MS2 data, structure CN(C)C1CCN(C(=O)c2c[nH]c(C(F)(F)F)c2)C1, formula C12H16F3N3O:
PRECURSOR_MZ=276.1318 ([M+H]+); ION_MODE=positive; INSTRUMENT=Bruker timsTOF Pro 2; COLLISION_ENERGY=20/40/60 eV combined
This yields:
87.092 64 C4H11N2+
114.015 209 C5H2F2N+
115.124 106 C6H15N2+
142.010 946 C6H2F2NO+
162.017 999 C6H3F3NO+
231.075 758 C10H10F3N2O+
248.101 175 C10H13F3N3O+
276.132 823 C12H17F3N3O+
CCS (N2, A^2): 160.0
